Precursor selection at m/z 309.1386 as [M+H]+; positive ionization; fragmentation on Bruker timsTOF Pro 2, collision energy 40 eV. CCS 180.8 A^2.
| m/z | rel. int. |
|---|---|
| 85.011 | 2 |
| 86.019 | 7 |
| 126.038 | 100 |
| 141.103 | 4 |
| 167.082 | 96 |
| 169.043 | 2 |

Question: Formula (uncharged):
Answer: C14H20N4O2S
Question: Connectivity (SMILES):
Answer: Cc1nc(CNC(=O)Nc2cc(C(C)(C)C)on2)sc1C
Question: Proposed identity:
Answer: 1-(5-tert-butyl-1,2-oxazol-3-yl)-3-[(4,5-dimethyl-1,3-thiazol-2-yl)methyl]urea
